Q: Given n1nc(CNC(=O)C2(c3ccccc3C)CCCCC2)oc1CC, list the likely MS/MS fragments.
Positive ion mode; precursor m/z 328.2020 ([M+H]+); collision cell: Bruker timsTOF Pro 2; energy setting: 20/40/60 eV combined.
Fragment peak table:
strong (>30%): 173.1331 [C13H17+] 105.0702 [C8H9+]
medium (5-30%): 128.0824 [C5H10N3O+] 99.0558 [C4H7N2O+]
weak (<5%): 103.0550 [C8H7+] 81.0703 [C6H9+] 79.0549 [C6H7+] 77.0394 [C6H5+]
